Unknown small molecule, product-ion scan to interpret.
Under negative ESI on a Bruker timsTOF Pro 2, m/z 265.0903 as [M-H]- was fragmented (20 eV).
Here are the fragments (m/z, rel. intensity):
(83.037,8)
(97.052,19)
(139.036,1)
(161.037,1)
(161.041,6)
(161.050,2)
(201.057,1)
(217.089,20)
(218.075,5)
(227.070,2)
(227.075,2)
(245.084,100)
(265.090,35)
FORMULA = C12H12F2N4O
SMILES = Cn1cnnc1NC(=O)CCc1cc(F)ccc1F
NAME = 3-(2,5-difluorophenyl)-N-(4-methyl-4H-1,2,4-triazol-3-yl)propanamide
